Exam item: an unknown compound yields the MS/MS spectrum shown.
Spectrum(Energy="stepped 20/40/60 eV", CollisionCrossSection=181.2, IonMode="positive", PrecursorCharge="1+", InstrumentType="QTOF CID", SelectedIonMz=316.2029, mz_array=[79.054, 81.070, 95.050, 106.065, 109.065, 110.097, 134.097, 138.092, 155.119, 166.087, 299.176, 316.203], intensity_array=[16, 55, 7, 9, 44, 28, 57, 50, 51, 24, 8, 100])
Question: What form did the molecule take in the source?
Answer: [M+H]+
Question: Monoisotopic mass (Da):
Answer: 315.1947
Question: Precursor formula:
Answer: C18H26N3O2+
Question: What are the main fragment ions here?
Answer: 155.119 C8H15N2O+; 138.092 C8H12NO+; 134.097 C9H12N+; 109.065 C7H9O+; 81.070 C6H9+
Question: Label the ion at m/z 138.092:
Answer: C8H12NO+
Question: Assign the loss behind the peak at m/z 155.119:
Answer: C10H11NO
Question: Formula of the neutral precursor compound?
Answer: C18H25N3O2
Question: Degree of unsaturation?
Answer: 8
Question: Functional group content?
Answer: amide; secondary amine; benzene ring
Question: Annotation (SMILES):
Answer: CC1Cc2ccccc2N1C(=O)CNC1CCCCC1C(N)=O
Question: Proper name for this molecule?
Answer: 2-{[2-(2-methyl-2,3-dihydro-1H-indol-1-yl)-2-oxoethyl]amino}cyclohexane-1-carboxamide
